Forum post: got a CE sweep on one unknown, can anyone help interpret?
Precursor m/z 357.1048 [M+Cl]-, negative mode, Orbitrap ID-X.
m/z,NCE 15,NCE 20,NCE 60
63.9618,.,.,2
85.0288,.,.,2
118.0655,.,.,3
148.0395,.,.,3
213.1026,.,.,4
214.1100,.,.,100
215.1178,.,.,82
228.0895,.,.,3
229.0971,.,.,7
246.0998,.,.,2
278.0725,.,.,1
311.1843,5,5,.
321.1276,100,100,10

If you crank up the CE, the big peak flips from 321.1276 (C16H21N2O3S-) to 214.1100 (C13H14N2O-).
fragments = 321.1276 C16H21N2O3S-, 215.1178 C13H15N2O-, 214.1100 C13H14N2O-
formula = C16H22N2O3S
smiles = CC(C)S(=O)(=O)Nc1ccc2c(c1)CN(C(=O)C1CC1)CC2
